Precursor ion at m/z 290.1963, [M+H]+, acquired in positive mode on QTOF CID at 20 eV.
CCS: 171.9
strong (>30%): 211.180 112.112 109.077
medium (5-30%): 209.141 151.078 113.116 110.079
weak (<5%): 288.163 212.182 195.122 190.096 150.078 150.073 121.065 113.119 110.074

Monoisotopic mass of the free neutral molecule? 289.1903
Deduce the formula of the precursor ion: C15H24N5O+
Dominant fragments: 190.096 C10H12N3O+; 110.074 C5H8N3+; 109.077 C6H9N2+
Peak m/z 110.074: C5H8N3+
Single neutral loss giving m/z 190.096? C5H12N2
Determine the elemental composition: C15H23N5O
Compute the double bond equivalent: 7
Functional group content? secondary amine, pyrazole
Output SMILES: Cc1nn(C)cc1CNC1CCCOC1c1cnn(C)c1
